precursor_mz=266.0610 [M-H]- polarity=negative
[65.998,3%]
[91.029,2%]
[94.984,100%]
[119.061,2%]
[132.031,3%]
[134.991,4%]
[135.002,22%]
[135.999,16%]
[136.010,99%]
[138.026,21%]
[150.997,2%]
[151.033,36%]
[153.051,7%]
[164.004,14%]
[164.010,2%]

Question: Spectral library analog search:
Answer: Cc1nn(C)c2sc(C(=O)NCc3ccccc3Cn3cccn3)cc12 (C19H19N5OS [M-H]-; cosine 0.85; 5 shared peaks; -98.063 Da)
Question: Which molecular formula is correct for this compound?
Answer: C11H13N3O3S
Question: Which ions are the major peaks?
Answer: 151.033 C7H7N2S-; 136.010 C6H4N2S-; 135.002 C6H3N2S-
Question: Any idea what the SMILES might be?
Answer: Cc1nn(C)c2sc(C(=O)NC(C)C(=O)O)cc12
Question: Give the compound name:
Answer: 2-({1,3-dimethyl-1H-thieno[2,3-c]pyrazol-5-yl}formamido)propanoic acid
Question: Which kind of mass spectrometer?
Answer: Bruker timsTOF Pro 2
Question: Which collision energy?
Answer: 60 eV
Question: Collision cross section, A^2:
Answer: 169.1
